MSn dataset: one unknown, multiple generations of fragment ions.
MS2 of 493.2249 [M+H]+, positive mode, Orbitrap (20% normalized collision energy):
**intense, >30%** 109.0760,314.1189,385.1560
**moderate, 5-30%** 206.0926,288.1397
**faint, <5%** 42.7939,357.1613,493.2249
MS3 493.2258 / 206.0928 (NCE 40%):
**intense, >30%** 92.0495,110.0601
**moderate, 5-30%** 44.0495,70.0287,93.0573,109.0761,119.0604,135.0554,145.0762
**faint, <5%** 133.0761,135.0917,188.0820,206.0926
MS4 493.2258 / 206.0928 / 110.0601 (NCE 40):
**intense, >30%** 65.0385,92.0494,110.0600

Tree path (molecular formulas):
C27H30FN4O4+, minus C17H18FNO2 gives C10H12N3O2+
Formula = C27H29FN4O4
Smiles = COc1cc2c(cc1OC)C(c1ccc(F)cc1)N(C(=O)NC(C)C(=O)NCc1ccccn1)CC2
